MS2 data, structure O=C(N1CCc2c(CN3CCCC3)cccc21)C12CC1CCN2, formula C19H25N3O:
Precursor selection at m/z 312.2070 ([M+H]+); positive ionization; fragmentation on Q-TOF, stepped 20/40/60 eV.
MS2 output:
241.134; 1.00 = C15H17N2O+
312.208; 0.81 = C19H26N3O+
213.139; 0.36 = C14H17N2+
132.082; 0.29 = C9H10N+
130.066; 0.23 = C9H8N+
82.066; 0.21 = C5H8N+
169.089; 0.19 = C12H11N+
168.082; 0.13 = C12H10N+
198.092; 0.10 = C13H12NO+
196.112; 0.09 = C14H14N+
184.076; 0.09 = C12H10NO+
144.081; 0.08 = C10H10N+
203.155; 0.07 = C13H19N2+
243.145; 0.07
117.058; 0.07 = C8H7N+
212.108; 0.06 = C14H14NO+
Ion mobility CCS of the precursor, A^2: 183.8
